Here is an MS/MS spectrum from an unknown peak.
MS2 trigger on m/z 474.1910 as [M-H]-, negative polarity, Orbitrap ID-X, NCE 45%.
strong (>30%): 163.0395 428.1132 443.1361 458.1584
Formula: C28H29NO6
Smiles: COc1cc(C=Cc2ccc(NC(=O)C=Cc3cc(OC)c(OC)c(OC)c3)cc2)cc(OC)c1
Name: STAT3-IN-1
